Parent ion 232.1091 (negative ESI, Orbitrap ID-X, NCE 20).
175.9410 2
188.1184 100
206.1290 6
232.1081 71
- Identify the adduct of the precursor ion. [M-H]-
- Formula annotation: C12H15N3O2
- Peak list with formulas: 188.1184 C11H14N3-
- functional_groups: carboxylic acid, pyridine, pyrazole
- Identify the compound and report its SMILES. c1c(C(=O)O)cnc2c1c(C(C)(C)C)nn2C
